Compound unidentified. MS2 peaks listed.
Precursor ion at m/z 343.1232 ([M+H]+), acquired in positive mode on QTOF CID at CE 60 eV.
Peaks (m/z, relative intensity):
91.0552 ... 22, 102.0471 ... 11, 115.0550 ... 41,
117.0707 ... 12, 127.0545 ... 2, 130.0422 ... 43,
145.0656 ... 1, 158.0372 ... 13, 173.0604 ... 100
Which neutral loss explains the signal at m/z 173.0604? C6H10N4S
Empirical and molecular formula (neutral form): C17H18N4O2S
DBE: 11
functional_groups: amide, aniline nitrogen, benzene ring, piperazine, furan
Proposed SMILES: CCc1ccc2occ(C(=O)N3CCN(c4ncns4)CC3)c2c1
